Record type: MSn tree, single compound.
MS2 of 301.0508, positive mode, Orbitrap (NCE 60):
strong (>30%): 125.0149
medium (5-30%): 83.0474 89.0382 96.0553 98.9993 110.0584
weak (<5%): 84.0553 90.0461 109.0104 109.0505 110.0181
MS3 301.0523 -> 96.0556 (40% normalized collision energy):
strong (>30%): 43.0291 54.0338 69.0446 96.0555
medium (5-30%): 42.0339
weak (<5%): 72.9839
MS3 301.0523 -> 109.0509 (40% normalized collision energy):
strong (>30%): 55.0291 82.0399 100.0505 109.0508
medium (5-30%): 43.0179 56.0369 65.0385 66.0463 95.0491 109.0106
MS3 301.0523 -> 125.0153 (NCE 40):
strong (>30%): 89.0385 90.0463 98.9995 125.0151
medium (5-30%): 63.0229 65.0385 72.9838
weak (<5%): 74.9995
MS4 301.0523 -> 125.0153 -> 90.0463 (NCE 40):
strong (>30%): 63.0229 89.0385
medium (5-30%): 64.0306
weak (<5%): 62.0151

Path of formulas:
C11H14ClN4O2S+ -(C7H8ClNO2S)-> C4H6N3+
C11H14ClN4O2S+ -(C7H9ClO2S)-> C4H5N4+
C11H14ClN4O2S+ -(C4H8N4O2S)-> C7H6Cl+ -(Cl)-> C7H6+
Question: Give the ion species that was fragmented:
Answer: [M+H]+
Question: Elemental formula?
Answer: C11H13ClN4O2S
Question: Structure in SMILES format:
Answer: c1(CCNS(=O)(=O)c2cc(Cl)ccc2C)ncn[nH]1
